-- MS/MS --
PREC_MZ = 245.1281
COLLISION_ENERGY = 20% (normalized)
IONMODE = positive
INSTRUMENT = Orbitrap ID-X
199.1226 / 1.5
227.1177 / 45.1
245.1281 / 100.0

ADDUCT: [M+H]+
CANDIDATE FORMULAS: C14H16N2O2 (-1.5 ppm), C9H17ClN6 (+2.1 ppm), C6H18ClFN6O (-2.6 ppm), C9H16F4N2O (+3.9 ppm), C7H16N8S (-4.3 ppm); 7 CHNOPSFCl formulas within 5 ppm
FORMULA: C14H16N2O2
PRECURSOR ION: C14H17N2O2+
NEUTRAL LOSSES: H2O (water) to 227.1177
SMILES: O=C(O)C1CCCCC1c1nc2ccccc2[nH]1
